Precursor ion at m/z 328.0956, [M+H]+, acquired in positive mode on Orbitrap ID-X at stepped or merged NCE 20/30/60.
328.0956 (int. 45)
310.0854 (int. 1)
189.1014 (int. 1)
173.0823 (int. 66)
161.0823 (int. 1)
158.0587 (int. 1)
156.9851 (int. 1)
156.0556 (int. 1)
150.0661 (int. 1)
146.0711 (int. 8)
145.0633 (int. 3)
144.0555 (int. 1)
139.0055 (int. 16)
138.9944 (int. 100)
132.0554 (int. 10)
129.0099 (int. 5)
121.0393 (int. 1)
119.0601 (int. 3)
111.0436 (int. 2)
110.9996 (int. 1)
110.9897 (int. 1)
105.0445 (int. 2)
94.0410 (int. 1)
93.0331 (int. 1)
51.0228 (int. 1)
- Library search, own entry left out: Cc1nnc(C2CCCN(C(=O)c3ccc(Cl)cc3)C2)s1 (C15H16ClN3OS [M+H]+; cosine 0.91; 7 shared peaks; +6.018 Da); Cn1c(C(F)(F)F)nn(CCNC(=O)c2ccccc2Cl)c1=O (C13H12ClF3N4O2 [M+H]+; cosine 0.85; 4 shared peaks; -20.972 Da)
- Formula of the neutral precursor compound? C16H14ClN5O
- Annotate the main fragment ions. 173.0823 C9H9N4+; 138.9944 C7H4ClO+
- Groups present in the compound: amide; benzene ring; pyrazole; aryl chloride
- Top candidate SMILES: O=C(NCc1nccnc1-c1cnn(C)c1)c1ccccc1Cl
